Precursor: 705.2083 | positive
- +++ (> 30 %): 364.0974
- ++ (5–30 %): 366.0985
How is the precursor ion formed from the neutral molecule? [2M+Na]+. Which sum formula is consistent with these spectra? C19H19NO3S. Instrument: Bruker timsTOF Pro 2. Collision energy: stepped 20/40/60 eV. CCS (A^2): 293.2.
